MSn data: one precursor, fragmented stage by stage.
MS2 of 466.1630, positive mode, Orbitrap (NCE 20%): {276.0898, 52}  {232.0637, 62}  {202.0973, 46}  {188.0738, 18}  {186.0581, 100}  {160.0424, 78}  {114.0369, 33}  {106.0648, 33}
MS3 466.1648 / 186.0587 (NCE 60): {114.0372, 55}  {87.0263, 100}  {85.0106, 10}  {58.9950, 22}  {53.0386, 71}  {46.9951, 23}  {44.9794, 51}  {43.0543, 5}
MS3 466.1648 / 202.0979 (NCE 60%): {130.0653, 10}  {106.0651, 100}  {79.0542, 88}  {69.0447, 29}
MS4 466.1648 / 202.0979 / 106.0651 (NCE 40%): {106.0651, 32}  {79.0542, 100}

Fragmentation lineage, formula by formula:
C21H28N3O7S+, minus C13H16N2O5 gives C8H12NO2S+
C21H28N3O7S+, minus C10H16O6S gives C11H12N3O+, minus C4H4N2O gives C7H8N+
{"adduct": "[M+H]+", "formula": "C21H27N3O7S", "class": "Beta lactams", "smiles": "CC1(C)SC2C(NC(=O)C(N)c3ccccc3)C(=O)N2C1C(=O)OC(C)OC(=O)OCC", "name": "bacampicillin"}
